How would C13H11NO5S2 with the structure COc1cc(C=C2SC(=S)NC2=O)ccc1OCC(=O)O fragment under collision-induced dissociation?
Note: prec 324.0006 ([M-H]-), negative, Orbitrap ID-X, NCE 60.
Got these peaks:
Masse 250.972, Int. 3
Masse 179.017, Int. 8
Masse 163.993, Int. 24
Masse 57.975, Int. 100
